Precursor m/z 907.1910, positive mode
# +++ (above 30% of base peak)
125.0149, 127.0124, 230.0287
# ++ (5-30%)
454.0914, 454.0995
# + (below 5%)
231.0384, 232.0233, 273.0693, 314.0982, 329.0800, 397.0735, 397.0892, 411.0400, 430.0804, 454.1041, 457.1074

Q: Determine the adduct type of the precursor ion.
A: [2M+H]+
Q: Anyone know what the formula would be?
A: C20H21ClFN3O4S
Q: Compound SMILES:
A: CCNS(=O)(=O)c1ccc(F)c(C(=O)N2CCN(Cc3cccc(Cl)c3)C(=O)C2)c1
Q: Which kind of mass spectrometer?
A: Bruker timsTOF Pro 2
Q: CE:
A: 60 eV
Q: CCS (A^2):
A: 285.6
